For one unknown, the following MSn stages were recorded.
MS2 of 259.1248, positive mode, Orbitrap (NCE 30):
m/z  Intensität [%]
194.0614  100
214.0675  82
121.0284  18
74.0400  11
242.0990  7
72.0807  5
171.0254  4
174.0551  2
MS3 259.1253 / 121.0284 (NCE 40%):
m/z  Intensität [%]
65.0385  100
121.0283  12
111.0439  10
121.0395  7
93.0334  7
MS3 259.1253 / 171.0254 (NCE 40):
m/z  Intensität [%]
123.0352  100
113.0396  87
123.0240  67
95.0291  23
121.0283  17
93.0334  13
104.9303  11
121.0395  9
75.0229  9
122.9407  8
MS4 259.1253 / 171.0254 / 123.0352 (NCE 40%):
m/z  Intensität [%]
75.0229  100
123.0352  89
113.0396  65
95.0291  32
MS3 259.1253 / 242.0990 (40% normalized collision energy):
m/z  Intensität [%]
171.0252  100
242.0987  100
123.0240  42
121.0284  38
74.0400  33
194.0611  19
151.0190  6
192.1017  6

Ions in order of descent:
C12H17F2N2O2+, minus C5H12F2N2 gives C7H5O2+
C12H17F2N2O2+, minus C4H12N2 gives C8H5F2O2+
C12H17F2N2O2+, minus H3N gives C12H14F2NO2+
Adduct: [M+H]+
Formula: C12H16F2N2O2
Smiles: CCNCCNC(=O)c1ccccc1OC(F)F
